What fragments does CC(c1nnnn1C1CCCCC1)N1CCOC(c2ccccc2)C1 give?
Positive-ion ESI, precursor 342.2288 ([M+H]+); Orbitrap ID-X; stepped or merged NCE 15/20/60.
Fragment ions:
strong (>30%): 190.123
medium (5-30%): 70.065 91.054 105.070 117.070 146.096
weak (<5%): 42.034 118.065
